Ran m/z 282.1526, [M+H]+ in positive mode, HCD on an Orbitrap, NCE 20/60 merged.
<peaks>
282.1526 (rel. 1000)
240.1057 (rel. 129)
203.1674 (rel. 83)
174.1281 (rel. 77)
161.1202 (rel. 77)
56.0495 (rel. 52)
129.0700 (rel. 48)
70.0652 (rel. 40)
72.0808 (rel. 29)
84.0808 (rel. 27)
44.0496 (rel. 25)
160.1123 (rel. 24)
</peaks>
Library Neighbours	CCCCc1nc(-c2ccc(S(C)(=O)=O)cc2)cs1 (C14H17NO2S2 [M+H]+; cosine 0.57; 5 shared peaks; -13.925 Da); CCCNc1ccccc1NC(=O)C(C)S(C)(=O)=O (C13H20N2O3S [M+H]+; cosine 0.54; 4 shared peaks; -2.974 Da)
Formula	C15H23NO2S
Fragments	240.1057 C12H18NO2S+; 203.1674 C14H21N+; 174.1281 C12H16N+; 161.1202 C11H15N+; 129.0700 C10H9+; 70.0652 C4H8N+; 56.0495 C3H6N+
Neutral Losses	C3H6 (propene) to 240.1057
Diagnostic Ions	84.0808 = tetrahydropyridinium (piperidine type)
Smiles	CCCN1CCC(c2cccc(S(C)(=O)=O)c2)CC1
Name	Pridopidine
